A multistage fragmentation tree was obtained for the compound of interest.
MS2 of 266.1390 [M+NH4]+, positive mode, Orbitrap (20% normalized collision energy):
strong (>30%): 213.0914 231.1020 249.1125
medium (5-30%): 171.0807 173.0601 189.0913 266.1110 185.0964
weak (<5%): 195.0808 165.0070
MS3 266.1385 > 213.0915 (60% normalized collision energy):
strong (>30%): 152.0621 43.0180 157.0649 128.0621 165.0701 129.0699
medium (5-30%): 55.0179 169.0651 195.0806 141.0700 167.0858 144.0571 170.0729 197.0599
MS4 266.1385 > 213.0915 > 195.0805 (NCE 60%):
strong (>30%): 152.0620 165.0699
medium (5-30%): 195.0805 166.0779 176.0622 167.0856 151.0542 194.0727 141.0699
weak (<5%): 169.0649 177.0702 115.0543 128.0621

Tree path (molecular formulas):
C14H20NO4+ -(H7NO2)-> C14H13O2+ -(H2O)-> C14H11O+
FORMULA	C14H16O4
SMILES	CC(=O)CCCC1Cc2cccc(O)c2C(=O)O1
NAME	3-(4-Oxopentyl)-8-hydroxy-3,4-dihydro-1H-2-benzopyran-1-one
